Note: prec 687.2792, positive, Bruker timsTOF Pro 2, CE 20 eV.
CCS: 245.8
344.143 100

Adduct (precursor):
[2M+H]+
Empirical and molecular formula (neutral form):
C18H21N3O2S
Which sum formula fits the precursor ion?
C36H43N6O4S2+
Annotated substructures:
urea, pyridine, piperidine, thiophene
Candidate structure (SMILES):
Cc1csc(CNC(=O)N2CC3CC(C2)c2cccc(=O)n2C3)c1
